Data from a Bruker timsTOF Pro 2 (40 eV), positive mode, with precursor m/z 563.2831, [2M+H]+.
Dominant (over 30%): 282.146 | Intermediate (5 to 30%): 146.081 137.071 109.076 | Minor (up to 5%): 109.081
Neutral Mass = 281.1376
Formula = C13H19N3O4
Fragments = 282.146 C13H20N3O4+; 146.081 C6H12NO3+; 137.071 C7H9N2O+; 109.076 C6H9N2+
Smiles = Cc1n[nH]c(C)c1CC(=O)N1CCOC(CC(=O)O)C1
